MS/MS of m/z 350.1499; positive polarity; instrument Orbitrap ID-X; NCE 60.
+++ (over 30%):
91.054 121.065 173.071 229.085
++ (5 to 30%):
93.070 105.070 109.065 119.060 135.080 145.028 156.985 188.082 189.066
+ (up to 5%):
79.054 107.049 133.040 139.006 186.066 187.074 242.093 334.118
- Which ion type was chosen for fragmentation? [M+H]+
- Neutral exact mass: 349.1426
- Proposed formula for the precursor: C20H20N3O3+
- Annotate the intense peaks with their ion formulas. 173.071 C10H9N2O+; 121.065 C8H9O+; 91.054 C7H7+
- Deduce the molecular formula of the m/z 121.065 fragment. C8H9O+
- The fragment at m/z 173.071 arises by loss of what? C10H11NO2
- Substructure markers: 91.054 = benzyl/tropylium
- Formula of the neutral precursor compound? C20H19N3O3
- how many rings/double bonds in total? 13
- Which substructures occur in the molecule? methoxy; benzene ring
- Structure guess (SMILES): CCc1nc2cc(-c3noc(CCc4ccccc4OC)n3)ccc2o1
- Compound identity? 2-ethyl-5-{5-[2-(2-methoxyphenyl)ethyl]-1,2,4-oxadiazol-3-yl}-1,3-benzoxazole
